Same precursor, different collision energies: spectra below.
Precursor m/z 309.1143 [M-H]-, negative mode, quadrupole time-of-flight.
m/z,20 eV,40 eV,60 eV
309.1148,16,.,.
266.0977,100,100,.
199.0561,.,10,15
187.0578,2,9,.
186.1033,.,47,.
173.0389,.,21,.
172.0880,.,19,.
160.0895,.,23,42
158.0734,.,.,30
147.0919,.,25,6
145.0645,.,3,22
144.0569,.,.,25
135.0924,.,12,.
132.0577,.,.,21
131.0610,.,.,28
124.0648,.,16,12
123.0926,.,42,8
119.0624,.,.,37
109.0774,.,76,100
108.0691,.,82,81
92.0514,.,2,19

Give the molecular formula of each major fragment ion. 199.0561 C8H11N2O2S-; 173.0389 C6H9N2O2S-; 123.0926 C7H11N2-; 109.0774 C6H9N2-; 108.0691 C6H8N2-; 92.0514 C6H6N-. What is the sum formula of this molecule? C12H18N6O2S. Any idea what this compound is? 1-cyclopropyl-5-({[1-methyl-5-(propan-2-yl)-1H-imidazol-2-yl]sulfonyl}methyl)-1H-1,2,3,4-tetrazole. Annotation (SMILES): CC(C)c1cnc(S(=O)(=O)Cc2nnnn2C2CC2)n1C.
